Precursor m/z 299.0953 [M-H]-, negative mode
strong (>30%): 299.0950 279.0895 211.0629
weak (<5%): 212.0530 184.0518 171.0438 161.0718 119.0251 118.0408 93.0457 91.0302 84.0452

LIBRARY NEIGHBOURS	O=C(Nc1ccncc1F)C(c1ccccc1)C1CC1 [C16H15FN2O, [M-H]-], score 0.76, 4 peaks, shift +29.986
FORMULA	C15H13FN4O2
NAME	2-cyclopropaneamido-N-(3-fluoropyridin-4-yl)pyridine-4-carboxamide
SMILES	O=C(Nc1ccncc1F)c1ccnc(NC(=O)C2CC2)c1
INSTRUMENT	Bruker timsTOF Pro 2
COLLISION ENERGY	stepped 20/40/60 eV
CCS	169.8
